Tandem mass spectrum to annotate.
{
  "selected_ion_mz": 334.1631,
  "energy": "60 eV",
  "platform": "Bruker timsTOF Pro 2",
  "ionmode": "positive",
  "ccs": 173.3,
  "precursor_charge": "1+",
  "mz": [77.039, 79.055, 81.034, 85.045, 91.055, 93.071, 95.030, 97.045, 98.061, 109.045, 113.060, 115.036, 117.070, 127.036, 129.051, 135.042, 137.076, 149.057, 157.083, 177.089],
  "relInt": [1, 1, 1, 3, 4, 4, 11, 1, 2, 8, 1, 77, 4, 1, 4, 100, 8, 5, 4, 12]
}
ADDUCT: [M+H]+
FORMULA: C16H22F3NO3
SMILES: COC(=O)C1(CNC(=O)C2C3CCC(CC3)C2C(F)(F)F)CC1
